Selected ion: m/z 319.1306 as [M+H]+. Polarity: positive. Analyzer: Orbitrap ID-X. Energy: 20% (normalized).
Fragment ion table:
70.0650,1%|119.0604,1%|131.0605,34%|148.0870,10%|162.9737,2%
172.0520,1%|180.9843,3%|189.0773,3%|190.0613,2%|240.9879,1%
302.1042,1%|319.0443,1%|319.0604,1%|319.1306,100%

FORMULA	C17H14N6O
SMILES	O=C(NCc1nc2ccccc2[nH]1)c1cc(-c2ccncc2)n[nH]1
